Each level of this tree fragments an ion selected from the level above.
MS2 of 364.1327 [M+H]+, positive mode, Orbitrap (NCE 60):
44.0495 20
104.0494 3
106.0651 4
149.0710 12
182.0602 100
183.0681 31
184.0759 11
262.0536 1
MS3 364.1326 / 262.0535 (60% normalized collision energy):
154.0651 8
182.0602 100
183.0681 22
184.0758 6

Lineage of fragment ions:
C17H22N3O4S+, minus C4H10N2O gives C13H12NO3S+
formula: C17H21N3O4S
smiles: CC(N)CC(=O)NCc1cccnc1Oc1cccc(S(C)(=O)=O)c1
